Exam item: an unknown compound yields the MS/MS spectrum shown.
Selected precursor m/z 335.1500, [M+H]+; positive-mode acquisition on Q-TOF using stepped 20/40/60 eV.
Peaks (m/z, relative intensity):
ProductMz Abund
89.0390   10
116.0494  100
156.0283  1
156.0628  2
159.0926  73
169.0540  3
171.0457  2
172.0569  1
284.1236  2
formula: C19H18N4O2
smiles: COc1ccccc1-c1noc(CN(C)Cc2ccc(C#N)cc2)n1
